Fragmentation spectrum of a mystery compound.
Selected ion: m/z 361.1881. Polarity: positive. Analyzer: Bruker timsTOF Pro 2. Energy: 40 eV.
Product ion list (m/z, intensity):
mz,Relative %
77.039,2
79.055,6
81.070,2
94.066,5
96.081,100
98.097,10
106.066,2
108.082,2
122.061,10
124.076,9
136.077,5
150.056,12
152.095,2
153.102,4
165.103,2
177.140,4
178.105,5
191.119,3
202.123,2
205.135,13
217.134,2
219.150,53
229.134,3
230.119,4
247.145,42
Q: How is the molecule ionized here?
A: [M+H]+
Q: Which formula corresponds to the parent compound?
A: C18H24N4O4
Q: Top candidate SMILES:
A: COCc1nc(C2CCCCCN2C(=O)c2noc3c2CCCC3)no1
